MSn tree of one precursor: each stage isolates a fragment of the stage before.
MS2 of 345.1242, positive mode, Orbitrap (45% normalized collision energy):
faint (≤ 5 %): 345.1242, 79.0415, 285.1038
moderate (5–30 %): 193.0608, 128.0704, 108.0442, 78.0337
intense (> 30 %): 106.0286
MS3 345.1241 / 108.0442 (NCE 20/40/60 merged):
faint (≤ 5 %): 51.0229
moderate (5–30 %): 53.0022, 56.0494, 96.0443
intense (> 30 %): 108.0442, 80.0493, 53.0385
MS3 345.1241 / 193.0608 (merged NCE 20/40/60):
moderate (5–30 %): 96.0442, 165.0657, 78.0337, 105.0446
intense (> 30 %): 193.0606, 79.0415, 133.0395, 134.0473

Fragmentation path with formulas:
C18H18FN2O4+, minus C12H12FNO3 gives C6H6NO+
C18H18FN2O4+, minus C9H9FO gives C9H9N2O3+
- Give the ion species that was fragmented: [M+H]+
- Best-fit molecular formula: C18H17FN2O4
- Propose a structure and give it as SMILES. COC(=O)C1CC(Oc2ccccc2F)CN1C(=O)c1cccnc1
